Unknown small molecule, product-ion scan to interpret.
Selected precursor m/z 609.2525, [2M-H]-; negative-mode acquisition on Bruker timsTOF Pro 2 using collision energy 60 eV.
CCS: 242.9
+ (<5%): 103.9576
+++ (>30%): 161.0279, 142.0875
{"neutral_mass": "305.1297", "fragments": "161.0279 C6H9O3S-; 142.0875 C7H12NO2-", "formula": "C13H23NO5S", "rdbe": "3", "groups": "carboxylic acid; amide; sulfone; piperidine", "name": "2-{1-[2-(2-methylpropane-2-sulfonyl)acetyl]piperidin-4-yl}acetic acid", "smiles": "CC(C)(C)S(=O)(=O)CC(=O)N1CCC(CC(=O)O)CC1"}
